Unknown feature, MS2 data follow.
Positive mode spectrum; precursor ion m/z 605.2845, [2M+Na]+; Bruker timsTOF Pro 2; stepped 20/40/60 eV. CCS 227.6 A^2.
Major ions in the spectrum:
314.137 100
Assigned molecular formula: C16H21NO4. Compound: (2R)-1-{2-[2-(propan-2-yloxy)phenyl]acetyl}pyrrolidine-2-carboxylic acid. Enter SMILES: CC(C)Oc1ccccc1CC(=O)N1CCCC1C(=O)O.
